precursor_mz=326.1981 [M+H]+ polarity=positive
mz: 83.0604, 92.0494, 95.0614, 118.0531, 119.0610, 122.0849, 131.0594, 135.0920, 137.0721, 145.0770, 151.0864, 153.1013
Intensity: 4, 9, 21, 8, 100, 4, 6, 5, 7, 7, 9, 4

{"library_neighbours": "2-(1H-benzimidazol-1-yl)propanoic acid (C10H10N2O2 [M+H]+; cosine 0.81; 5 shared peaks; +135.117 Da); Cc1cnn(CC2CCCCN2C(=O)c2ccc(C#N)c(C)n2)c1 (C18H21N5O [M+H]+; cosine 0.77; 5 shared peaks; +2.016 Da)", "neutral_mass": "325.1903", "candidate_formulas": "C18H23N5O (+1.7 ppm), C16H28N3O2P (-3.4 ppm), C12H25F2N5O3 (-5.3 ppm); 21 CHNOPSFCl formulas within 10 ppm", "formula": "C18H23N5O", "smiles": "Cn1nccc1C1OCCC1CNCCn1cnc2ccccc21", "instrument": "Bruker timsTOF Pro 2", "collision_energy": "60 eV", "ccs": "172.5"}
